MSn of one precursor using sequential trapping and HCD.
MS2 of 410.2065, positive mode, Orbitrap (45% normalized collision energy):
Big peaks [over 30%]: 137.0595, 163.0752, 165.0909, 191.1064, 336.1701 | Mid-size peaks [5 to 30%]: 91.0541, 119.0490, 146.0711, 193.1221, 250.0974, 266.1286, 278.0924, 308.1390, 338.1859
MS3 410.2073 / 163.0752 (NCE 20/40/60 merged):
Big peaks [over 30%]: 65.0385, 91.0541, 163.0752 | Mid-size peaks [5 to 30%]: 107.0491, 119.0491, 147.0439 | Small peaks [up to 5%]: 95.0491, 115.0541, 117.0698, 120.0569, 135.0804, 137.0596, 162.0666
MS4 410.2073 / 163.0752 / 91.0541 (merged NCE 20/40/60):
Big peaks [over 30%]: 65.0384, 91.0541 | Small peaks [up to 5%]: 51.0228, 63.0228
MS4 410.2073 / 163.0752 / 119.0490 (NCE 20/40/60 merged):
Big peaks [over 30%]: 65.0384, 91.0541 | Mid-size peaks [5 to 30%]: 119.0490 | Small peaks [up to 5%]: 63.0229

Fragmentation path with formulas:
C23H28N3O4+, minus C13H17N3O2 gives C10H11O2+, minus C3H4O2 gives C7H7+
C23H28N3O4+, minus C13H17N3O2 gives C10H11O2+, minus C2H4O gives C8H7O+
Adduct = [M+H]+
Formula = C23H27N3O4
Smiles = CCOC(=O)c1nc(NCCc2ccc(OCC)c(OCC)c2)c2ccccc2n1
Name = ethyl 4-{[2-(3,4-diethoxyphenyl)ethyl]amino}quinazoline-2-carboxylate
